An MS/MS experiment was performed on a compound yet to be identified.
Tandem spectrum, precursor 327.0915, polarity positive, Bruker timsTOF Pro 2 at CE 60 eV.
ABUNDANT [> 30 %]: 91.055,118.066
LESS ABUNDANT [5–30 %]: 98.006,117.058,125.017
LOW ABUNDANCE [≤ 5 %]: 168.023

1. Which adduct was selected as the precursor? [M+H]+
2. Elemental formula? C16H14N4O2S
3. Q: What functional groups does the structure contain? amide, benzene ring, thiazole
4. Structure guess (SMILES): c1cccc2c1CC(c1nc(Cc3cncs3)no1)N2C(C)=O
